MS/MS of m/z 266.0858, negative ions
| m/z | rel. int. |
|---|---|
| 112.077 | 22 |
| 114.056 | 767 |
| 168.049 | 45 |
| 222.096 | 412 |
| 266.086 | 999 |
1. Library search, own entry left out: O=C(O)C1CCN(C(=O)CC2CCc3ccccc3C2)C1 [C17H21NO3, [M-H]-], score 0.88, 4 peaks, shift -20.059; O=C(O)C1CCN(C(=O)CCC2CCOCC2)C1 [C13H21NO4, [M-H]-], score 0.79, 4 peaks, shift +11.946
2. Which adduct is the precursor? [M-H]-
3. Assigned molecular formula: C13H17NO3S
4. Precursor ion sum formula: C13H16NO3S-
5. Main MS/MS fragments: 222.096 C12H16NOS-, 168.049 C8H10NOS-, 114.056 C5H8NO2-
6. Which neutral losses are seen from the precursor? CO2 (carbon dioxide) to 222.096
7. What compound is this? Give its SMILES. O=C(O)C1CCN(C(=O)CCCc2cccs2)C1
8. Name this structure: 1-[4-(thiophen-2-yl)butanoyl]pyrrolidine-3-carboxylic acid
9. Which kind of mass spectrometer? Bruker timsTOF Pro 2
10. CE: 20 eV
11. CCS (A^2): 176.8
